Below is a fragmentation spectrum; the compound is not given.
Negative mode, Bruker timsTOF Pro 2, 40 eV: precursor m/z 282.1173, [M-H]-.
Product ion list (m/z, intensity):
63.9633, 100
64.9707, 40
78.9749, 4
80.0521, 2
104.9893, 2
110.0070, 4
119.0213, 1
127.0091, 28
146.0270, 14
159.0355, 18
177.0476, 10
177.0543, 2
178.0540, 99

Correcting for [M-H]-, the parent compound comes out at 282.1173 + 1.0073 = 283.1246 Da.
For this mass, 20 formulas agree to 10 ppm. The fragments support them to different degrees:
C14H21NO3S +1.3 ppm, 100%
C11H22FNO4S -2.8 ppm, 98%
C8H22N5O2PS +4.9 ppm, 64%
C7H18FN7O2S +6.7 ppm, 70%
C12H18FN5S -7.5 ppm, 55%
Parsimony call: C14H21NO3S (+1.3 ppm, RDBE 5) beats C11H22FNO4S, which covers the fragments equally but needs more heteroatom kinds.
My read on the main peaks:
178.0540 C6H12NO3S-, loss of C8H8
159.0355 C6H9NO2S-, loss of C8H11O
127.0091 C5H5NOS-, loss of C9H15O2
64.9707 HO2S-, loss of C14H19NO
63.9633 O2S-, loss of C14H20NO
Suggested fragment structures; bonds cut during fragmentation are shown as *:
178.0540 *S(=O)(=O)NC1CCC(OC)C1
159.0355 *CS(=O)(=O)NC1CCC(*)C1
Annotation: COC1CCC(NS(=O)(=O)Cc2ccccc2C)C1, C14H21NO3S
